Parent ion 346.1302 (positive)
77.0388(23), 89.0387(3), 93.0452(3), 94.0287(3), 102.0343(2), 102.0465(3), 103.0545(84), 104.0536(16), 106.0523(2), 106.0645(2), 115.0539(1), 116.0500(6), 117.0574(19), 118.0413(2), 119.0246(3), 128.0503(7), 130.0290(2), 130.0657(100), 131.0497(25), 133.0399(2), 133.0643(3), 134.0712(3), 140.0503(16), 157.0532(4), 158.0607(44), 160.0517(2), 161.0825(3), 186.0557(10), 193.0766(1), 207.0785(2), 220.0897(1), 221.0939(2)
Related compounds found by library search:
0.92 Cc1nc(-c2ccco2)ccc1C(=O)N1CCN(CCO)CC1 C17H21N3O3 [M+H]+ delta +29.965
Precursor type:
[M+H]+
Formula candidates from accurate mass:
C13H20ClF4N3O (-0.5 ppm), C19H15N5O2 (+1.0 ppm), C15H24Cl2F3N (-2.5 ppm), C11H20ClN9S (-6.3 ppm), C13H28ClNO3S2 (+8.7 ppm); 65 CHNOPSFCl formulas within 10 ppm
Determine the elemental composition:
C19H15N5O2
Propose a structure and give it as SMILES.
Cc1nc(-c2ccco2)ccc1C(=O)Nc1ccc(-n2cccn2)nc1
Instrument:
Bruker timsTOF Pro 2
Which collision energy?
60 eV
CCS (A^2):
187.8
